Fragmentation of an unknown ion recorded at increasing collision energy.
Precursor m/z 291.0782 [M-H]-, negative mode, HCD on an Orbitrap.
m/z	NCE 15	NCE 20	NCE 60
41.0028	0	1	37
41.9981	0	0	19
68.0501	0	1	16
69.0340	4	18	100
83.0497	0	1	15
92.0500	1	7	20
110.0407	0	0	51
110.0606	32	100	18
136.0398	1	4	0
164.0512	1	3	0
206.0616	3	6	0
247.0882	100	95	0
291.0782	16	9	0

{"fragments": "247.0882 C13H12FN2O2-; 110.0606 C6H8NO-; 110.0407 C6H5FN-; 92.0500 C6H6N-; 68.0501 C4H6N-; 41.9981 CNO-; 41.0028 C2HO-", "formula": "C14H13FN2O4", "smiles": "Cc1noc(C)c1CC(=O)Nc1ccc(F)c(C(=O)O)c1"}
